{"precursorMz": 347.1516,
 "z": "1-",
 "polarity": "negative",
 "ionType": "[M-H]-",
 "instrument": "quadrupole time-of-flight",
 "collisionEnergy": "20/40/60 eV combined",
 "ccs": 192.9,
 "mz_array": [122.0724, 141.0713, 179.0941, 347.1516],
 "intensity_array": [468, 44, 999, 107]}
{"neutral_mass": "348.1586", "formula": "C20H20N4O2", "groups": "amide, benzene ring, pyrazole", "smiles": "c1ccc(CC(=O)NCC(=O)Nc2cc(C3CC3)n[nH]2)c2ccccc12"}
